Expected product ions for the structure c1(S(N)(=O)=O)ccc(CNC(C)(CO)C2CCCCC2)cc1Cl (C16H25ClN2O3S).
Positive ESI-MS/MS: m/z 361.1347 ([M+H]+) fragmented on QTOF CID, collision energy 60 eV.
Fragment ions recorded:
(140.0264 1.00) (C7H7ClN+)
(123.0000 0.71) (C7H4Cl+)
(81.0707 0.44) (C6H9+)
(141.0106 0.35)
(79.0549 0.18) (C6H7+)
(77.0394 0.12) (C6H5+)
(104.0503 0.04) (C7H6N+)
(67.0552 0.04) (C5H7+)
